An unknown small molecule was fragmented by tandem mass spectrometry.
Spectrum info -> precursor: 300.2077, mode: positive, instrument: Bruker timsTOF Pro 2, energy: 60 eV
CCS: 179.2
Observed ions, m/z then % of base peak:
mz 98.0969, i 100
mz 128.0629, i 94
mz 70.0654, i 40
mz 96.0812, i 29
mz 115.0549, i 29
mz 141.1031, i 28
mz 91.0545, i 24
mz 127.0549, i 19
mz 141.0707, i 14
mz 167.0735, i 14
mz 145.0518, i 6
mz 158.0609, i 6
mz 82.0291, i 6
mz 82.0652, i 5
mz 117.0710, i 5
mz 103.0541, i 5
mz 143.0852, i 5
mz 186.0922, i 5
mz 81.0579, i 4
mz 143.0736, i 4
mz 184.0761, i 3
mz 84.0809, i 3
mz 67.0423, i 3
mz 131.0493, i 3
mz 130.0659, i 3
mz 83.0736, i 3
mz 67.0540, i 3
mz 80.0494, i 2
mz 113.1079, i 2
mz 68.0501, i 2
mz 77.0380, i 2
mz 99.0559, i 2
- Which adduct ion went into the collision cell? [M+H]+
- The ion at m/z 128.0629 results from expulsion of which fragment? C8H18N3O
- Are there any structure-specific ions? 70.0654 = pyrrolinium (proline/pyrrolidine immonium)
- What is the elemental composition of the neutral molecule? C18H25N3O
- Rings/DBs: 8
- Write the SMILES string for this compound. CN1CCCC1CNC(=O)N1CCC=C(c2ccccc2)C1
